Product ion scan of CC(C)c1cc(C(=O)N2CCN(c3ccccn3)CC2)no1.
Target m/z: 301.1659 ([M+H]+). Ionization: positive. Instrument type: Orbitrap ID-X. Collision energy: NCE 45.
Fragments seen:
95.0603 30 C5H7N2+
121.0760 100 C7H9N2+
137.0710 29 C7H9N2O+
147.0917 29 C9H11N2+
148.0870 23 C8H10N3+
156.0655 43
181.0974 42 C9H13N2O2+
190.0977 26 C10H12N3O+
